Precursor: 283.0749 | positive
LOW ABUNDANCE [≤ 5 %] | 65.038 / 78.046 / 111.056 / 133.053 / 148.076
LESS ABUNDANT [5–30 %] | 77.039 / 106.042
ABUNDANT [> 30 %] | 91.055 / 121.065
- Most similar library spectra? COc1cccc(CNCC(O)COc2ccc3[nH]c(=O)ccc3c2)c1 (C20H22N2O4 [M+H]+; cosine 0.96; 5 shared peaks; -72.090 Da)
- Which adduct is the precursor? [M+H]+
- Neutral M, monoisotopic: 282.0674
- Formulas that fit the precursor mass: C12H14N2O4S (+0.7 ppm), C12H11F5O2 (-1.1 ppm), C15H10F4O (+3.0 ppm); 46 CHNOPSFCl formulas within 10 ppm
- Molecular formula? C12H14N2O4S
- Which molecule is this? 1-(3-methoxyphenyl)-N-(5-methyl-1,2-oxazol-3-yl)methanesulfonamide
- SMILES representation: COc1cccc(CS(=O)(=O)Nc2cc(C)on2)c1
- Which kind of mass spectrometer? Bruker timsTOF Pro 2
- Collision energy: 40 eV
- Collision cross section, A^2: 155.2
